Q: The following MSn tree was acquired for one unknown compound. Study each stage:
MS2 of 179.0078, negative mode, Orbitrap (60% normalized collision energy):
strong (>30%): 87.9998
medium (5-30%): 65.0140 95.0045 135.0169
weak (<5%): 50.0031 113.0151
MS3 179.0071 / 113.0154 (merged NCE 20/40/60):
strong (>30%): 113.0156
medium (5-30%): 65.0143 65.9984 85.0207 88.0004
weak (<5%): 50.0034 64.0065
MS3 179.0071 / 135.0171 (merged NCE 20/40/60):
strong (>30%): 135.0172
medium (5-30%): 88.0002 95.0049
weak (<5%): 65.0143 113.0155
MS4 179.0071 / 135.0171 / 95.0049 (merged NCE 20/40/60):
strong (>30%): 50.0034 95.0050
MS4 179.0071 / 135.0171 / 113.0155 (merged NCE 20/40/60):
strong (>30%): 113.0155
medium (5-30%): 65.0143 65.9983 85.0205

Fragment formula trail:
C5H2F3N2O2-, minus CF2O gives C4H2FN2O-
C5H2F3N2O2-, minus CO2 gives C4H2F3N2-, minus F2H2 gives C4FN2-
Question: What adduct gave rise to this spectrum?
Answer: [M-H]-
Question: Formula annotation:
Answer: C5H3F3N2O2
Question: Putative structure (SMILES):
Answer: FC(F)(F)c1[nH]cnc1C(=O)O
